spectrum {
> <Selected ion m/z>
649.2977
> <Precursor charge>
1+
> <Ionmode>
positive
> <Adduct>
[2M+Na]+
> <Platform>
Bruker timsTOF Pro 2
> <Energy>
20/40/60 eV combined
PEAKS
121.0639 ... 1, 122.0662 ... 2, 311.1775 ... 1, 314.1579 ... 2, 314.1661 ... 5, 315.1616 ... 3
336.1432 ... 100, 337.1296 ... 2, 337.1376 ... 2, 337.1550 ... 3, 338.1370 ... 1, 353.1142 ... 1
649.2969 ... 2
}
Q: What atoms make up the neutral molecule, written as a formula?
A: C16H19N5O2
Q: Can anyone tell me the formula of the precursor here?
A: C32H38N10NaO4+
Q: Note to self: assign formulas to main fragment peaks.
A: 336.1432 C16H19N5NaO2+
Q: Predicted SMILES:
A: COc1cccc(CNC(=O)Nc2nn(C(C)C)cc2C#N)c1
